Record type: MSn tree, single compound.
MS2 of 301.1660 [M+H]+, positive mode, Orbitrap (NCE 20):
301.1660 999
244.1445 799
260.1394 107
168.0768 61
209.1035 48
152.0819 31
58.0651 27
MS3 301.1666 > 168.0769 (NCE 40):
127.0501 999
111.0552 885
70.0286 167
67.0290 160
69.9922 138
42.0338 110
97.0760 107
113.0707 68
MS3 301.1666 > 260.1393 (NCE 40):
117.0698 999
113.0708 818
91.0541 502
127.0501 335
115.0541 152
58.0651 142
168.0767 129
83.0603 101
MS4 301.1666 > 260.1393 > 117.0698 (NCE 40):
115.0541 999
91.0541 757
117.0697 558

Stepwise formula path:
C16H21N4O2+ -(C9H11N)-> C7H10N3O2+
C16H21N4O2+ -(C2H3N)-> C14H18N3O2+ -(C5H9N3O2)-> C9H9+
formula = C16H20N4O2
smiles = Cc1nonc1C(=O)N1CCN(C)C(Cc2ccccc2)C1
